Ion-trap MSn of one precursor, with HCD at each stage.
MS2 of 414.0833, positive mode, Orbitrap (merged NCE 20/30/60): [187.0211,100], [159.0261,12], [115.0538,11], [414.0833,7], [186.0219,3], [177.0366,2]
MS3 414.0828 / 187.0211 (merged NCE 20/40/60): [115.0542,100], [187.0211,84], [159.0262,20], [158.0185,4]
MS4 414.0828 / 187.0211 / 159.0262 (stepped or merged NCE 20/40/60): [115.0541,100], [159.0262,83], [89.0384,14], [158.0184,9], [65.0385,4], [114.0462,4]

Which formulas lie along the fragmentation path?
C21H20NO4S2+, minus C10H13NO3S gives C11H7OS+, minus CO gives C10H7S+
- What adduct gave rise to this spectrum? [M+H]+
- Neutral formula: C21H19NO4S2
- What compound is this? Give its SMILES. COc1ccc(S(=O)(=O)C2CN(C(=O)c3ccc(-c4cccs4)cc3)C2)cc1
